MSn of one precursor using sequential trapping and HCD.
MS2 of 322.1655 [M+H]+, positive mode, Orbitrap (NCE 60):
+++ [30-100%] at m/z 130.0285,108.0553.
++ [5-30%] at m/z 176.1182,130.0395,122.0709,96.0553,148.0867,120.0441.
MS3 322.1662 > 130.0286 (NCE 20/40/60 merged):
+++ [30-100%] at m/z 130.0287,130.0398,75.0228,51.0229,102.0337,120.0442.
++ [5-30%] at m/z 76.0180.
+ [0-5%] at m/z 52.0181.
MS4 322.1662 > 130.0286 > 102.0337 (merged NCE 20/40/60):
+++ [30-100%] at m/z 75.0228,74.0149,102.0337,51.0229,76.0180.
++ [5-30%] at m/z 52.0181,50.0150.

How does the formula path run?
C18H20N5O+ -(C10H16N4)-> C8H4NO+ -(CO)-> C7H4N+
{"formula": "C18H19N5O", "smiles": "N#Cc1ccc(C(=O)NCC2CCN(c3ncccn3)CC2)cc1"}
